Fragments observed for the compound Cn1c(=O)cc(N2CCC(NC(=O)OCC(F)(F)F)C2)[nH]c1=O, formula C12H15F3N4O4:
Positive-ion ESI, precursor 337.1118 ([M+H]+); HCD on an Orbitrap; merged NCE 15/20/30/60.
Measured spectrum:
{68.013, 33} "C3H2NO+"
{68.049, 80} "C4H6N+"
{70.065, 216} "C4H8N+"
{81.045, 36} "C4H5N2+"
{94.065, 24}
{95.060, 49} "C5H7N2+"
{96.044, 79} "C5H6NO+"
{137.071, 163}
{138.066, 168} "C6H8N3O+"
{139.050, 73} "C6H7N2O2+"
{154.061, 29} "C6H8N3O2+"
{180.077, 88} "C8H10N3O2+"
{194.092, 61} "C9H12N3O2+"
{196.058, 24} "C7H9F3NO2+"
{237.098, 333} "C10H13N4O3+"
{337.111, 999} "C12H16F3N4O4+"
